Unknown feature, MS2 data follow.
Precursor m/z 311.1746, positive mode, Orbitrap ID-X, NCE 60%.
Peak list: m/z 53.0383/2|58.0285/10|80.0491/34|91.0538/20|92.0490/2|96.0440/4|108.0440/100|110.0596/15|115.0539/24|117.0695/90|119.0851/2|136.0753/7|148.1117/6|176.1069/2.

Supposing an [M+H]+ ion, M works out to 311.1746 - 1.0073 = 310.1673 Da.
Formula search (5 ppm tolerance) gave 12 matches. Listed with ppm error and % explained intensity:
C14H23ClN6 +0.2 ppm, 60%
C12H19FN8O +2.4 ppm, 100%
C19H22N2O2 -2.6 ppm, 100%
C12H22N8S -4.8 ppm, 57%
Fragment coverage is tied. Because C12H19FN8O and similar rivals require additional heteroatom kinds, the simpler C19H22N2O2 is chosen (-2.6 ppm; RDBE 10).
Consistent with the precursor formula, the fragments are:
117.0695 C9H9+, loss of C10H14N2O2
115.0539 C9H7+, loss of C10H16N2O2
110.0596 C6H8NO+, loss of C13H15NO
108.0440 C6H6NO+, loss of C13H17NO
91.0538 C7H7+, loss of C12H16N2O2
80.0491 C5H6N+, loss of C14H17NO2
58.0285 C2H4NO+, loss of C17H19NO
Taken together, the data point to N-[(2-ETHOXYPYRIDIN-3-YL)METHYL]-N-METHYL-1-PHENYLCYCLOPROPANE-1-CARBOXAMIDE (C19H22N2O2; CCOc1ncccc1CN(C)C(=O)C1(c2ccccc2)CC1).
